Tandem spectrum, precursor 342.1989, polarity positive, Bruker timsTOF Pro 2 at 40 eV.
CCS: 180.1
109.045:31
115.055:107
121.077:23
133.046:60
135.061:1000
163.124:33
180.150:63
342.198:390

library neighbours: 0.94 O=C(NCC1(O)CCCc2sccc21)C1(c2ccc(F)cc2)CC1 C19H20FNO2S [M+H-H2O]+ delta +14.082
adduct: [M+H]+
candidate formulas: C14H32ClN3O2S (+3.7 ppm), C20H24FN3O (+3.8 ppm), C11H28ClN7O3 (-7.6 ppm); 29 CHNOPSFCl formulas within 10 ppm
formula: C20H24FN3O
diagnostic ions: 109.045 = fluorobenzyl
smiles: C(c1nccn1C)C1CCCN(C(=O)C2(c3ccc(F)cc3)CC2)C1
